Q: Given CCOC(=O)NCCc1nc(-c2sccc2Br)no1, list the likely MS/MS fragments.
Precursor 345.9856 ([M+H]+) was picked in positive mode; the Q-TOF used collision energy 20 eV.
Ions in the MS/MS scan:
**abundant, over 30%** 102.056 [C4H8NO2+] 144.066
**less abundant, 5 to 30%** 98.023 [C4H4NO2+]
**low abundance, up to 5%** 116.035 221.027 202.926 [C5H4BrN2S+] 256.936
